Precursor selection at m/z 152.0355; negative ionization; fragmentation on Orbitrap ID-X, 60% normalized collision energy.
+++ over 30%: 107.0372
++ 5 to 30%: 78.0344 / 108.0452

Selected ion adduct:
[M-H]-
Identify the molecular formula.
C7H7NO3
Inferred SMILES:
Nc1ccc(O)c(C(=O)O)c1
Record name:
5-Aminosalicylic acid
